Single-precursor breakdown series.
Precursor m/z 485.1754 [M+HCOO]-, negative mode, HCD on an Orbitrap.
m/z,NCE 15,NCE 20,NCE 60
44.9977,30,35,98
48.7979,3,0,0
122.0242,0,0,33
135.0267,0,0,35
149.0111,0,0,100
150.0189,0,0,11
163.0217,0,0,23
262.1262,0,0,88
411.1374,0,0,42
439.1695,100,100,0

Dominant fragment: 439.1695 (C24H27N2O4S-) at low energy, 149.0111 (C7H3NO3-) at high energy.
Which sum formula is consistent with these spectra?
C24H28N2O4S
What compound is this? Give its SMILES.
N1(C(=O)c2cc3c(s2)CCC(C(=O)Nc2ccc4c(c2)OCCO4)C3)CCC(C)CC1
